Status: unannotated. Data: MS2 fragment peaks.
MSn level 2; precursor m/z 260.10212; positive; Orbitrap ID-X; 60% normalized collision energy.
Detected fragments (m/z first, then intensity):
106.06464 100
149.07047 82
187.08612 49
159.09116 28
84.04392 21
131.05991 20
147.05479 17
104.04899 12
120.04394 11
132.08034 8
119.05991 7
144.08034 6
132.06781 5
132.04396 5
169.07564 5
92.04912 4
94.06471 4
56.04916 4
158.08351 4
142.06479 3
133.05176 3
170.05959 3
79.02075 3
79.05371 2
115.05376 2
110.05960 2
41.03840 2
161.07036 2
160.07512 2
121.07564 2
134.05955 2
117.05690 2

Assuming [M+H]+, subtracting the adduct gives 260.10212 - 1.0073 = 259.0948 Da for the neutral.
9 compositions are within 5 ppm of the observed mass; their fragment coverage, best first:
C7H14N7O2P +0.7 ppm, 99%
C13H13N3O3 -3.3 ppm, 99%
C8H14ClN7O 0.0 ppm, 75%
C6H18FN5OS2 +4.5 ppm, 55%
C11H15F2N3S -2.4 ppm, 50%
Equal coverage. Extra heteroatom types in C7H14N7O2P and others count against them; C13H13N3O3 stands (-3.3 ppm, RDBE 9).
Top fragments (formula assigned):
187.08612 C11H11N2O+, loss of C2H3NO2
159.09116 C10H11N2+, loss of C3H3NO3
149.07047 C8H9N2O+, loss of C5H5NO2
106.06464 C7H8N+, loss of C6H6N2O3
84.04392 C4H6NO+, loss of C9H8N2O2
Which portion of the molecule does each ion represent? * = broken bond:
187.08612 *CCC(*)N1Cc2c(N)cccc2C1=O
149.07047 *N1Cc2c(N)cccc2C1=O
106.06464 *Cc1c(*)cccc1N
Superclass/class: Organoheterocyclic compounds > Isoindoles and derivatives > Isoindolines
The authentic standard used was Lenalidomide, C13H13N3O3, SMILES Nc1cccc2c1CN(C1CCC(=O)NC1=O)C2=O.
